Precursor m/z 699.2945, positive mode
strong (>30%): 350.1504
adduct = [2M+H]+
formula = C20H19N3O3
fragments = 350.1504 C20H20N3O3+
instrument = Bruker timsTOF Pro 2
collision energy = 20 eV
ccs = 263.5
